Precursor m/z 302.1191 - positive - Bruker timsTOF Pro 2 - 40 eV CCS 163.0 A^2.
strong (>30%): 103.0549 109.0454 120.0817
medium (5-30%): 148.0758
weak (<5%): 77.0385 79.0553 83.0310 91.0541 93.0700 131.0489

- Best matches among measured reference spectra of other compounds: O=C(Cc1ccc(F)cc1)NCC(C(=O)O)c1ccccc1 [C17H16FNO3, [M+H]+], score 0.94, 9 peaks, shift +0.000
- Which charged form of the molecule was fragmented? [M+H]+
- Exact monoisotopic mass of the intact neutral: 301.1114
- What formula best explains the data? C17H16FNO3
- Anyone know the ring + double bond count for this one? 10
- Which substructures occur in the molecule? carboxylic acid, amide, benzene ring, aryl fluoride
- Putative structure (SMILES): O=C(Cc1ccccc1F)NCC(C(=O)O)c1ccccc1
